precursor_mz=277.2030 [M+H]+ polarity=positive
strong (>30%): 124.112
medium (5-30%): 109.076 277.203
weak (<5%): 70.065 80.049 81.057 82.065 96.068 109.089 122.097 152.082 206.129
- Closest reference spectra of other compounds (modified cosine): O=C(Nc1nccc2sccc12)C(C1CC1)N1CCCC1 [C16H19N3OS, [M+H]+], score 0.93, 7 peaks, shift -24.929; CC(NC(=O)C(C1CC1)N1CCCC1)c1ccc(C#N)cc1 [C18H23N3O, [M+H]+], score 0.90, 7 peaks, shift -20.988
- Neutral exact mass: 276.1950
- Give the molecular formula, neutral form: C15H24N4O
- Which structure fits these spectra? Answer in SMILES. Cn1ccnc1CCNC(=O)C(C1CC1)N1CCCC1
- Which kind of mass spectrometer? Bruker timsTOF Pro 2
- CE: stepped 20/40/60 eV
- Collision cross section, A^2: 166.8
